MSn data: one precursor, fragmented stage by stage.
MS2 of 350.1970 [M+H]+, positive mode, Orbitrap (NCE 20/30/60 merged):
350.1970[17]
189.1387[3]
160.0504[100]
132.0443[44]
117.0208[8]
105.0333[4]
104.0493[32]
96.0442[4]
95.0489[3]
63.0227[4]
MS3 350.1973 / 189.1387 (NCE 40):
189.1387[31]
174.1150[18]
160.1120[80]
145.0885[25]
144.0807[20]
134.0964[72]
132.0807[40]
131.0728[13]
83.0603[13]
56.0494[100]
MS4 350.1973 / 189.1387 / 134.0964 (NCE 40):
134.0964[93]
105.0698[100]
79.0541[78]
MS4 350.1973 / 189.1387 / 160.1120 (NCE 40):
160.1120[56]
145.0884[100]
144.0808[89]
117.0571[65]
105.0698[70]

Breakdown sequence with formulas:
C20H24N5O+, minus C8H7N3O gives C12H17N2+, minus C3H5N gives C9H12N+
C20H24N5O+, minus C8H7N3O gives C12H17N2+, minus CH3N gives C11H14N+
{"formula": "C20H23N5O", "smiles": "c12cc(C(=O)N3CCN(c4cccc(C)c4C)CC3)ccc1n(C)nn2"}
